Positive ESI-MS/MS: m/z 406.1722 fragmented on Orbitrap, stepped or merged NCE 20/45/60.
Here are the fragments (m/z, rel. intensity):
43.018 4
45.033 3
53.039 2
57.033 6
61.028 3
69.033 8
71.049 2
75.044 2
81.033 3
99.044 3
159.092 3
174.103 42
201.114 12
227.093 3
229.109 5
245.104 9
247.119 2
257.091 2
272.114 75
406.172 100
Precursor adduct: [M+H]+. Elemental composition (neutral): C18H23N5O6. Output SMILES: Cc1cc2nc3c(=O)[nH]c(=O)nc-3n(CC(O)C(O)C(O)CO)c2cc1N(C)C. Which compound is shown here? Roseoflavin.
